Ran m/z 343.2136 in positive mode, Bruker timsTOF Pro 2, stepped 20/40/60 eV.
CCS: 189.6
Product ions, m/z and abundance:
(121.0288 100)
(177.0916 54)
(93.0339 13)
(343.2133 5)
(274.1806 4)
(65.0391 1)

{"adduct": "[M+H]+", "formula": "C19H26N4O2", "smiles": "CCC(C)Oc1ccc(C(=O)N2CCCC(Cn3ccnn3)C2)cc1"}
